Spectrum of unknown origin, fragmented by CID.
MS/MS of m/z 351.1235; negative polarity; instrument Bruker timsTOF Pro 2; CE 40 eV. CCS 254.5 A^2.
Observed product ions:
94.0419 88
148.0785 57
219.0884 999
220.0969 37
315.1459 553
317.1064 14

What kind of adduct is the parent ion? [M+Cl]-. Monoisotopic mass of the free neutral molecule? 316.1535. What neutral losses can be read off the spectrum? ClH (hydrogen chloride) to 315.1459. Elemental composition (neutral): C16H20N4O3. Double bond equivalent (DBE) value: 9. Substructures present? amide, furan, pyrimidine. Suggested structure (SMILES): Cc1cc(C(=O)NC2CCOCC2Nc2ccncn2)c(C)o1. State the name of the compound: 2,5-dimethyl-N-[(3S,4S)-3-[(pyrimidin-4-yl)amino]oxan-4-yl]furan-3-carboxamide.
